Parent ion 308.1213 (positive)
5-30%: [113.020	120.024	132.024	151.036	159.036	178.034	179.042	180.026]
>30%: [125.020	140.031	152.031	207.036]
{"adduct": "[M+H]+", "candidate_formulas": "C15H15F2N3O2 (+2.6 ppm), C20H18ClN (+4.1 ppm), C14H17N3O5 (-9.1 ppm), C8H20F3N5S2 (+9.1 ppm); 36 CHNOPSFCl formulas within 10 ppm", "formula": "C15H15F2N3O2", "groups": "amide, alcohol, benzene ring, pyrrolidine, pyrazole, aryl fluoride", "smiles": "O=C(c1cnn(-c2ccc(F)cc2F)c1)N1CCCC1CO", "instrument": "Bruker timsTOF Pro 2", "collision_energy": "60 eV", "ccs": "169.0"}
